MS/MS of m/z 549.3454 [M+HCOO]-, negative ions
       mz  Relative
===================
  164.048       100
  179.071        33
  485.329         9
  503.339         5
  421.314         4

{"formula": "C30H48O6", "rdbe": "7", "name": "Myrianthic acid", "smiles": "CC1CCC2(C(=O)O)CCC3(C)C(=CCC4C5(C)CC(O)C(O)C(C)(CO)C5CCC43C)C2C1(C)O", "instrument": "Orbitrap ID-X", "collision_energy": "60% (normalized)"}
